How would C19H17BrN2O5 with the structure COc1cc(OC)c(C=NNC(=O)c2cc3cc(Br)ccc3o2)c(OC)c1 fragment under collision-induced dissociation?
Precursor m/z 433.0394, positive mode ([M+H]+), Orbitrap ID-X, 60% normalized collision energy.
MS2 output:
strong (>30%): 95.0489 109.0646 [C7H9O+] 150.0548 [C8H8NO2+] 155.0701 [C8H11O3+] 167.0702 [C9H11O3+] 169.0858 [C9H13O3+] 178.0498 [C9H8NO3+] 179.0577 [C9H9NO3+] 209.9549 [C8H5BrNO+] 222.9390 [C9H4BrO2+]
medium (5-30%): 137.0596 [C8H9O2+] 194.0811 [C10H12NO3+]
